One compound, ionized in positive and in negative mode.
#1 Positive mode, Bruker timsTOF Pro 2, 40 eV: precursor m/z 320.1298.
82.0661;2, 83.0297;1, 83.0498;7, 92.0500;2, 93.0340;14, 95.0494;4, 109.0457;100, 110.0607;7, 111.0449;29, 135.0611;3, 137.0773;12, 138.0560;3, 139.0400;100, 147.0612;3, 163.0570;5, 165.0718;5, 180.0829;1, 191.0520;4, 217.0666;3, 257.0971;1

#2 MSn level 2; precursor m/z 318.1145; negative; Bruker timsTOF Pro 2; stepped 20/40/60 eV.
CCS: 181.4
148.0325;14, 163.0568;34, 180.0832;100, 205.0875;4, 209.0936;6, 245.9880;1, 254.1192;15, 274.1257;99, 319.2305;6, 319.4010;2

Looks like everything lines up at 319.1225 from 320.1298 as [M+H]+; 319.1218 from 318.1145 as [M-H]- neutral.
Assigned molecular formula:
C17H18FNO4
Can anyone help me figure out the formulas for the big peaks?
from the [M+H]+ precursor, 163.0570 C10H8FO+; 137.0773 C9H10F+; 109.0457 C7H6F+; 93.0340 C6H5O+; 83.0498 C5H7O+
Putative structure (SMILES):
Cc1cc(CNC(=O)C(C)Cc2cccc(F)c2)oc1C(=O)O
Name:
5-({2-[(3-fluorophenyl)methyl]propanamido}methyl)-3-methylfuran-2-carboxylic acid
